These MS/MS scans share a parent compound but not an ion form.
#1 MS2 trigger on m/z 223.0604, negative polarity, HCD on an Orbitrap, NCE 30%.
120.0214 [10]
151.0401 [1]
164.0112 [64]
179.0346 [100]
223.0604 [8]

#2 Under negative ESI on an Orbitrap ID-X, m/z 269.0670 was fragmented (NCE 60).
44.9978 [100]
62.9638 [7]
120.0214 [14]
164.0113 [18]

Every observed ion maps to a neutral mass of 224.0677 from 223.0604 as [M-H]-; 224.0688 from 269.0670 as [M+HCOO]-.
Q: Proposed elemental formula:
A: C11H12O5
Q: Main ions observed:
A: from the [M-H]- precursor, 179.0346 C9H7O4-, 164.0112 C8H4O4-, 120.0214 C7H4O2-
Q: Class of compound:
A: Benzopyrans / 2-benzopyrans
Q: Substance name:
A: 4,8-dihydroxy-6-methoxy-3-methyl-3,4-dihydro-1h-isochromen-1-one
Q: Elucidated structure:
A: C1(=O)OC(C)C(O)c2cc(OC)cc(O)c21
